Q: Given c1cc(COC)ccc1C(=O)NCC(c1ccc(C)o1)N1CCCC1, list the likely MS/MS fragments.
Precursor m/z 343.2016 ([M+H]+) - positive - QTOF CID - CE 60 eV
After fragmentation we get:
89.039:999 91.054:28 118.042:35 121.065:58 149.060:413
Collision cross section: 189.1
